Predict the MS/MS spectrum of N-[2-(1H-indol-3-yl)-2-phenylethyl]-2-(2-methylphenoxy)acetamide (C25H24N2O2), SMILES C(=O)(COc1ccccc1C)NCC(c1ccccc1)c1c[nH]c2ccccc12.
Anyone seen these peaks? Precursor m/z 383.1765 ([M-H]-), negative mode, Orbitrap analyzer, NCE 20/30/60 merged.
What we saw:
106.0653	89	C7H8N-
107.0494	54	C7H7O-
164.0704	100	C9H10NO2-
205.0881	12	C15H11N-
220.0750	13
383.1745	53	C25H23N2O2-
